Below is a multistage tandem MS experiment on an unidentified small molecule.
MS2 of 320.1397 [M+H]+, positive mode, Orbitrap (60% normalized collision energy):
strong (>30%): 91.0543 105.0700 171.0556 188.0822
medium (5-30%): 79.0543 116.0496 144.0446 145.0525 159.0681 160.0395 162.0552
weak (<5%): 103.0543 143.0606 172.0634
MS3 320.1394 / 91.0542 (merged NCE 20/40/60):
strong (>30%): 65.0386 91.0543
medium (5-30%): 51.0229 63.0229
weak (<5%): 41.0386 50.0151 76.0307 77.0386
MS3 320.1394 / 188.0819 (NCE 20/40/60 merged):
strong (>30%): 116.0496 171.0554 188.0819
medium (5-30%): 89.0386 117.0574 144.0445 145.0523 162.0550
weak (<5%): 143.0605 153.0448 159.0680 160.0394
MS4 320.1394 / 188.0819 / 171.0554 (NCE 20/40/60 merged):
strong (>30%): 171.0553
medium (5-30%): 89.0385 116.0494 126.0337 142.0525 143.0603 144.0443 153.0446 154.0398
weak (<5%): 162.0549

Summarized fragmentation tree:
C19H18N3O2+, minus C12H11N3O2 gives C7H7+
C19H18N3O2+, minus C9H8O gives C10H10N3O+, minus H3N gives C10H7N2O+
{"formula": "C19H17N3O2", "smiles": "O=C(CCc1ccccc1)NN=Cc1ccc2cccc(O)c2n1"}
